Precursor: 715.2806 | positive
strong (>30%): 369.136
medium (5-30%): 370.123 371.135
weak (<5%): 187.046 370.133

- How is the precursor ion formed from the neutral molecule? [2M+Na]+
- Based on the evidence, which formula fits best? C17H22N4O2S
- Instrument: Bruker timsTOF Pro 2
- CE: 40 eV
- Collision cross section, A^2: 254.2
